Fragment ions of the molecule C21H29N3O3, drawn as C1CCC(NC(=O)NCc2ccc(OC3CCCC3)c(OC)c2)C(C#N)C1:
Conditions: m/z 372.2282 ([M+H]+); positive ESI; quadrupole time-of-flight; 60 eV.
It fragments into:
- mz[77.0382]=2 C6H5+
- mz[79.0544]=3 C6H7+
- mz[91.0540]=2 C7H7+
- mz[94.0413]=20 C4H4N3+
- mz[122.0363]=42 C5H4N3O+
- mz[137.0599]=100 C8H9O2+
CCS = 195.7
